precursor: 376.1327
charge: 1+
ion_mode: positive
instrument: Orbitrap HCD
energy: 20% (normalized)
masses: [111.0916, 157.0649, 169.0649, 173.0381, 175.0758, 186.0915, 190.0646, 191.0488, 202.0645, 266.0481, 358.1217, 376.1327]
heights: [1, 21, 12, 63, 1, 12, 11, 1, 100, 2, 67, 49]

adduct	[M+H]+
neutral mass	375.1253
formula	C18H21N3O4S
fragments	358.1217 C18H20N3O3S+, 202.0645 C7H12N3O2S+, 190.0646 C6H12N3O2S+, 186.0915 C12H12NO+, 173.0381 C6H9N2O2S+, 169.0649 C12H9O+, 157.0649 C11H9O+
neutral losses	H2O (water) to 358.1217
smiles	Cc1nn(C)c(C)c1S(=O)(=O)N1CCC2(CC1)OC(=O)c1ccccc12
